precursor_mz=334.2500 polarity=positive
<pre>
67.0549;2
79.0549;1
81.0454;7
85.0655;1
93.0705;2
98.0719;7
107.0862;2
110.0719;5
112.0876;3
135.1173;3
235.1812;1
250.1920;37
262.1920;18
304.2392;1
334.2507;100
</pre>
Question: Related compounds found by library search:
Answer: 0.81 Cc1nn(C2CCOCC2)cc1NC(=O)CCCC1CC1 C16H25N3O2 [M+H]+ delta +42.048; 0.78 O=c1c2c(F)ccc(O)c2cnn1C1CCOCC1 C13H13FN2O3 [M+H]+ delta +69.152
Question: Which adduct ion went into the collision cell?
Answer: [M+H]+
Question: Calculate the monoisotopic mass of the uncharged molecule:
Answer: 333.2416
Question: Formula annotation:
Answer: C19H31N3O2
Question: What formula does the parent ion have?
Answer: C19H32N3O2+
Question: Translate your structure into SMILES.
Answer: Cc1nn(C2CCOCC2)cc1NC(=O)CCCC1CCCCC1
Question: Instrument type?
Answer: Bruker timsTOF Pro 2
Question: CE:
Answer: 20/40/60 eV combined
Question: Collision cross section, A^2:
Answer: 198.0
